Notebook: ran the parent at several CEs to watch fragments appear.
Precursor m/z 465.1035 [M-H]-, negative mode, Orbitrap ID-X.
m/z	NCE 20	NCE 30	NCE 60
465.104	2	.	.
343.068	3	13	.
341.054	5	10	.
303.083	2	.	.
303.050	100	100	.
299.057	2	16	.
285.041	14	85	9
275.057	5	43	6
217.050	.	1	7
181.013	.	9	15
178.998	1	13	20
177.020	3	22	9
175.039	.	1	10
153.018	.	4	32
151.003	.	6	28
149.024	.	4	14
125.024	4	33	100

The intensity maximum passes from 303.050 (C15H11O7-) at low energy to 125.024 (C6H5O3-) at high energy.
{"fragments": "343.068 C14H15O10-; 303.050 C15H11O7-; 299.057 C16H11O6-; 285.041 C15H9O6-; 275.057 C14H11O6-; 181.013 C8H5O5-; 178.998 C8H3O5-; 177.020 C9H5O4-", "formula": "C21H22O12", "smiles": "O=C1c2c(O)cc(OC3OC(CO)C(O)C(O)C3O)cc2OC(c2ccc(O)c(O)c2)C1O", "name": "Taxifolin 7-glucoside", "reported_from": "Rhododendron prunifolium, Rhododendron bakeri"}
